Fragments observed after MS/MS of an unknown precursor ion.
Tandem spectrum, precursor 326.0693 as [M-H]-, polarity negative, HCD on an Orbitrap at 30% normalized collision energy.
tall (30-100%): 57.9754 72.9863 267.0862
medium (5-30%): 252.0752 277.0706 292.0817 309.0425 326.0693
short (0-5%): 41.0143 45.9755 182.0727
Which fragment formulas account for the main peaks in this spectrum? 309.0425 C13H8F3N4S-; 267.0862 C12H10F3N4-; 252.0752 C12H9F3N3-; 72.9863 CHN2S-; 57.9754 CNS-
Give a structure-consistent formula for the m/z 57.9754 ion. CNS-
Formula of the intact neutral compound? C13H12F3N5S
functional_groups: aniline nitrogen, benzene ring, pyrimidine, trifluoromethyl
Identified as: 2-Thiosemicarbazido-6-(m-tolyl)-4-(trifluoromethyl)pyrimidine
Annotation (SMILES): Cc1cccc(-c2cc(C(F)(F)F)nc(NNC(N)=S)n2)c1
